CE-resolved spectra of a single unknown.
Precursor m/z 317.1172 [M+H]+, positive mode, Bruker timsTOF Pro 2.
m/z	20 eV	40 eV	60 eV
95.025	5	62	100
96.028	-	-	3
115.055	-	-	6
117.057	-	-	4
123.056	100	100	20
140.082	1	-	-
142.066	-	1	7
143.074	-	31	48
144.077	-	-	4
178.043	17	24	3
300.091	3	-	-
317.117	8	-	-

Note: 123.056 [C6H7N2O+] is the top peak at low CE, replaced by 95.025 [C4H3N2O+] once the energy is high.
So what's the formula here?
C16H17ClN4O
Which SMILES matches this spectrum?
CCn1cc(C(=O)NCCc2c[nH]c3ccc(Cl)cc23)cn1
